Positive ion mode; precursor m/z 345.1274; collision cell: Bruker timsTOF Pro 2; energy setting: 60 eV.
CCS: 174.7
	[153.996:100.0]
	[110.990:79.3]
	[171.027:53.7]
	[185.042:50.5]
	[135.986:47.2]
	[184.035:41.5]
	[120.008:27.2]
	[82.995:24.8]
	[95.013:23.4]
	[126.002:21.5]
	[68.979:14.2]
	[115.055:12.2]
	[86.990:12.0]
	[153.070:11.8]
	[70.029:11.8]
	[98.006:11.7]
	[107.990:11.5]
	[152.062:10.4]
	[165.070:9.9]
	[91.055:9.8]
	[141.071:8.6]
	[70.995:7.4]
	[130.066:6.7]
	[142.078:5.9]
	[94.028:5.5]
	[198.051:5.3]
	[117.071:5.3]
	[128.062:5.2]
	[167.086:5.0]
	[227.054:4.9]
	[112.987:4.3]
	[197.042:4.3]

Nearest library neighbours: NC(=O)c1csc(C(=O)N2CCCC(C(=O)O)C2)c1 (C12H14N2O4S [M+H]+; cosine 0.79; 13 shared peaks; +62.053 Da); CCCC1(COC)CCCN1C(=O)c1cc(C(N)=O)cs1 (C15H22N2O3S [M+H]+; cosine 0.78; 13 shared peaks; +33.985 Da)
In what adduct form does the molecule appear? [M+H]+
Which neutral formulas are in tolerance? C18H20N2O3S (+1.9 ppm), C16H22FO5P (+3.6 ppm), C12H21N6O2PS (+4.9 ppm); 81 CHNOPSFCl formulas within 10 ppm
Candidate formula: C18H20N2O3S
Diagnostic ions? 91.055 = benzyl/tropylium
Substructures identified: amide, benzene ring, morpholine, thiophene
Give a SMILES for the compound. Cc1ccccc1C1CN(C(=O)c2cc(C(N)=O)cs2)C(C)CO1
